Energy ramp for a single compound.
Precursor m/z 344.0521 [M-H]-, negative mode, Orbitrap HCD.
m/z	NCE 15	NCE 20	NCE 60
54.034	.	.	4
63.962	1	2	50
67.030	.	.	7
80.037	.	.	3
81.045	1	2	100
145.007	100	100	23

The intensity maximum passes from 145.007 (C4H5N2O2S-) at low energy to 81.045 (C4H5N2-) at high energy.
formula	C13H13F2N3O4S
smiles	OC(=O)C(c1c(F)cccc1F)N(C)S(=O)(=O)c1cn(C)cn1
